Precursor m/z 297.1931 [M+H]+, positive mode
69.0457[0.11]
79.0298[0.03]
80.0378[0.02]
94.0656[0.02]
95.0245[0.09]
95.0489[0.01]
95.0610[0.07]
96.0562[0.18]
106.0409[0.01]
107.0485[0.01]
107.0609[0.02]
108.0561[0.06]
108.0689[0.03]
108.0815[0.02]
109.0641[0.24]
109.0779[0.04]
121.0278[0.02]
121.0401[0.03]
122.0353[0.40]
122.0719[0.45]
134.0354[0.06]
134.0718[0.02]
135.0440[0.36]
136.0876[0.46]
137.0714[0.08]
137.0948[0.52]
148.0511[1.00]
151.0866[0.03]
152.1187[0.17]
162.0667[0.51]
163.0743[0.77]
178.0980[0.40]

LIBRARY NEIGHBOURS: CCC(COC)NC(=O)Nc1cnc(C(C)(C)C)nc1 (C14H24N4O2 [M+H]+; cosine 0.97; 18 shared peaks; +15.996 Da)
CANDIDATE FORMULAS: C11H25FN4O4 (-0.5 ppm), C14H24N4O3 (+3.3 ppm), C12H21FN8 (-5.1 ppm), C8H25N8O2P (+6.8 ppm); 13 CHNOPSFCl formulas within 10 ppm
FORMULA: C14H24N4O3
RDBE: 5
NAME: 1-(2-tert-butylpyrimidin-5-yl)-3-(1-hydroxy-4-methoxybutan-2-yl)urea
SMILES: COCCC(CO)NC(=O)Nc1cnc(C(C)(C)C)nc1
INSTRUMENT: Bruker timsTOF Pro 2
COLLISION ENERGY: 60 eV
CCS: 178.3
